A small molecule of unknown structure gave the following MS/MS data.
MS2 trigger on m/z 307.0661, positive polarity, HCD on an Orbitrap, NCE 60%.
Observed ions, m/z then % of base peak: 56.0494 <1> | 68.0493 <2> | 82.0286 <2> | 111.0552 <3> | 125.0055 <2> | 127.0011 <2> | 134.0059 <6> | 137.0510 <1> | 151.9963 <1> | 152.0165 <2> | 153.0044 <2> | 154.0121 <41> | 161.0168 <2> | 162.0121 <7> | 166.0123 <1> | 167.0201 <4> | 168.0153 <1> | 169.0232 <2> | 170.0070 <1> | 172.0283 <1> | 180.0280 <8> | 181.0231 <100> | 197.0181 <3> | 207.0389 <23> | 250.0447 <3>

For [M+H]+ the neutral molecule weighs 307.0661 - 1.0073 = 306.0588.
Elemental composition C13H11FN4O2S (+0.5 ppm, RDBE 10), picked from 35 formulas within 5 ppm.
Consistent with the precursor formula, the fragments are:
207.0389 C10H8FN2S+, loss of C3H4N2O2
181.0231 C8H6FN2S+, loss of C5H6N2O2
180.0280 C9H7FNS+, loss of C4H5N3O2
154.0121 C7H5FNS+, loss of C6H7N3O2
134.0059 C7H4NS+, loss of C6H8FN3O2
Rough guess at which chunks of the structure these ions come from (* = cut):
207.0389 *C1CN(c2nc3c(F)cccc3s2)C1
154.0121 *c1nc2c(F)cccc2s1
134.0059 *c1nc2c(*)cccc2s1
Structure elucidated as O=C1CNC(=O)N1C1CN(c2nc3c(F)cccc3s2)C1; its formula is C13H11FN4O2S.
